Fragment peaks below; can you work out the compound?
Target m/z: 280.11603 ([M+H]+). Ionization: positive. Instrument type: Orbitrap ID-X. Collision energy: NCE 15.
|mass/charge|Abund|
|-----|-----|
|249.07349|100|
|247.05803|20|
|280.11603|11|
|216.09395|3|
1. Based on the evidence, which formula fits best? C18H17NS
2. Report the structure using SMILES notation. S(c1ccccc1CNC)c1cccc2ccccc12
3. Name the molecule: IFN alpha-IFNAR-IN-1
